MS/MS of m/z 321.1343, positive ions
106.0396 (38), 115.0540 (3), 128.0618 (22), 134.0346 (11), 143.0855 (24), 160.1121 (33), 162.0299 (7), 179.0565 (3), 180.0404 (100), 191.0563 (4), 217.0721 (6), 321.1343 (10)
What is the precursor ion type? [M+H-H2O]+
Monoisotopic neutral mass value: 338.1379
What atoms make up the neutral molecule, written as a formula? C18H18N4O3
Functional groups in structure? amide; alcohol; benzene ring; pyrazole; pyrimidine
Canonical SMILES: O=C(NCC1(C(O)c2ccccc2)CC1)c1c[nH]n2c(=O)ccnc12
Instrument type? Orbitrap ID-X
Which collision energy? merged NCE 20/30/60
